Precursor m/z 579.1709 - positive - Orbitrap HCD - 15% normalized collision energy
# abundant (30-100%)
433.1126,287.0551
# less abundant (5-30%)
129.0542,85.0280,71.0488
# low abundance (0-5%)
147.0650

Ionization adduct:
[M+H]+
Candidate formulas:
C23H35ClN4O7S2 (+0.1 ppm), C27H30O14 (+0.1 ppm), C30H37ClFO2PS2 (-1.5 ppm), C21H35ClO16 (+3.9 ppm), C18H37F2O14PS (+4.6 ppm); 397 CHNOPSFCl formulas within 5 ppm
Proposed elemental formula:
C27H30O14
Precursor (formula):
C27H31O14+
Give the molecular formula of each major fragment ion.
433.1126 C21H21O10+, 287.0551 C15H11O6+, 147.0650 C6H11O4+, 129.0542 C6H9O3+, 85.0280 C4H5O2+, 71.0488 C4H7O+
Compound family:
Phenylpropanoids and polyketides > Flavonoids > Flavonoid glycosides
Biosynthetic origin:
Shikimates and Phenylpropanoids > Flavonoids > Flavonols
Putative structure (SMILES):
Oc1cc(OC2OC(C)C(O)C(O)C2O)cc2oc(-c3ccc(O)cc3)c(OC3OC(C)C(O)C(O)C3O)c(=O)c12
Library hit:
Kaempferitrin
Taxa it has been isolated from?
Arabidopsis thaliana, Chenopodiastrum murale and 35 more
